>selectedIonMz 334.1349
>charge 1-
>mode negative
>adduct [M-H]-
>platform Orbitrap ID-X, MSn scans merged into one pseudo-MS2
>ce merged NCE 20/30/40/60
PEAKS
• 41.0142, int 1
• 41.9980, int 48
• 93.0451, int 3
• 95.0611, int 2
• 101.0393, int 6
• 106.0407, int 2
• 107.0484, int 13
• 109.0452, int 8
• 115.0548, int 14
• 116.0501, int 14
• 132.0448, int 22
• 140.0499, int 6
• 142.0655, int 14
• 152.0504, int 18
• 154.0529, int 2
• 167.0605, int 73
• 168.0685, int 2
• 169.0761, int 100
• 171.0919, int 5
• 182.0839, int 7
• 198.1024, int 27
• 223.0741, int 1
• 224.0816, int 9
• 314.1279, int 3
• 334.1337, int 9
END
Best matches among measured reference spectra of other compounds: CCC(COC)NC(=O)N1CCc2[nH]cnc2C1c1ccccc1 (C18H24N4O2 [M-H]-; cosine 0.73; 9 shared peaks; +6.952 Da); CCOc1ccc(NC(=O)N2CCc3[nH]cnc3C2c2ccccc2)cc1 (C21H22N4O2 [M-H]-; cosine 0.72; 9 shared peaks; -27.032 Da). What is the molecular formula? C20H18FN3O. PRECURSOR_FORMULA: C20H17FN3O-. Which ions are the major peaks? 198.1024 C12H12N3-; 169.0761 C11H9N2-; 167.0605 C11H7N2-; 152.0504 C11H6N-; 132.0448 C8H6NO-; 116.0501 C8H6N-; 115.0548 C9H7-; 41.9980 CNO-. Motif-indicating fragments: 41.9980 = cyanate. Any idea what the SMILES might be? O=C(Cc1ccccc1F)N1CCc2[nH]cnc2C1c1ccccc1. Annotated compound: 2-(2-FLUOROPHENYL)-1-{4-PHENYL-1H,4H,5H,6H,7H-IMIDAZO[4,5-C]PYRIDIN-5-YL}ETHAN-1-ONE.
